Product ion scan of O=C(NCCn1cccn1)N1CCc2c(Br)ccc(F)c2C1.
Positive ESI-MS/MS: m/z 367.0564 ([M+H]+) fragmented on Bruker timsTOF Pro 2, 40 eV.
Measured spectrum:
strong (>30%): 138.067 [C6H8N3O+] 229.998 [C9H10BrFN+] 299.020 [C12H13BrFN2O+]
medium (5-30%): 95.061 [C5H7N2+] 177.059 134.053 [C9H7F+]
weak (<5%): 255.977 [C10H8BrFNO+] 70.030 [C3H4NO+] 151.080 [C9H10FN+] 99.056 [C4H7N2O+] 212.971 [C9H7BrF+]
Collision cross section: 177.3
